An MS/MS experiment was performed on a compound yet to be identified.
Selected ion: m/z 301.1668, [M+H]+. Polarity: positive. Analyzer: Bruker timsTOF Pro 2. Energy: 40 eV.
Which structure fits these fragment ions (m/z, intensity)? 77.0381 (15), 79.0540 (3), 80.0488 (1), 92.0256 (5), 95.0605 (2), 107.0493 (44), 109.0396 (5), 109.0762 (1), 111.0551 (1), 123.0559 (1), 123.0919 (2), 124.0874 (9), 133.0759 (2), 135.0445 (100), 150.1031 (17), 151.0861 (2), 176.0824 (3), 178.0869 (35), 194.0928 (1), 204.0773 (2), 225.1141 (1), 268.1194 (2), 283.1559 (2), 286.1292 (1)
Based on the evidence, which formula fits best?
C16H20N4O2
Which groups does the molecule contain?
amide; methoxy; benzene ring
Enter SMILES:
c1c(OC)cccc1C(=O)NCCNc1nc(C)cnc1C
What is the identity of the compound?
N-{2-[(3,6-dimethylpyrazin-2-yl)amino]ethyl}-3-methoxybenzamide
